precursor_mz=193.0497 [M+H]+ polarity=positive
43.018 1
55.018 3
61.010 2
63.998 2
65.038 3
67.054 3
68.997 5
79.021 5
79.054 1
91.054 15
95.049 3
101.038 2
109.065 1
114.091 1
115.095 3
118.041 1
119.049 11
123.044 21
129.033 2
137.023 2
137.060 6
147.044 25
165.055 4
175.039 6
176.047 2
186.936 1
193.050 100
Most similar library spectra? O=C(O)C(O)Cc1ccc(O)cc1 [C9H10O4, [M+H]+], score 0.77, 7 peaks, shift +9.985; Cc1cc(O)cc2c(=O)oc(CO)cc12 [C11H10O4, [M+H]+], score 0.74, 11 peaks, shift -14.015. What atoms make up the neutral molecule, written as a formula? C10H8O4. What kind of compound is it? Naphthols and derivatives. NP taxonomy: Polyketides / Naphthalenes / Naphthalenes and derivatives. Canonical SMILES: Oc1cc(O)c2c(O)cc(O)cc2c1. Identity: 1,3,6,8-Tetrahydroxynaphthalene. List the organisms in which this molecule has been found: Aspergillus fumigatus, Aspergillus flavus. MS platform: Orbitrap ID-X. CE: stepped or merged NCE 20/45/60.
